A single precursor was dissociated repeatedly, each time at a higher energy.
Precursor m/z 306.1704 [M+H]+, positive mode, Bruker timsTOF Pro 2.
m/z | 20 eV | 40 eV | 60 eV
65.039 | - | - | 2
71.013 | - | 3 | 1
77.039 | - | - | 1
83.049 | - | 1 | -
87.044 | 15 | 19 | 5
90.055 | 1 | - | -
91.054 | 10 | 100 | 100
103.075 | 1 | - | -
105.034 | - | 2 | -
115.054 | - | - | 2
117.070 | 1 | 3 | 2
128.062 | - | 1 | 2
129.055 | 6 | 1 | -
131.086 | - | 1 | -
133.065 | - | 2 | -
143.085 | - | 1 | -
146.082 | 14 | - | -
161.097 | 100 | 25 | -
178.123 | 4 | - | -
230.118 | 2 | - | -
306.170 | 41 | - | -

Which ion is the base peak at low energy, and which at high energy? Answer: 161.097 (C11H13O+) and 91.054 (C7H7+), respectively.
For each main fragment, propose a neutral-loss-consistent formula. 161.097 C11H13O+, 146.082 C6H12NO3+, 91.054 C7H7+, 87.044 C4H7O2+
Elemental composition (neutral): C17H23NO4
SMILES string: O=C(CC1OCCCO1)NC(c1ccccc1)C1CCCO1
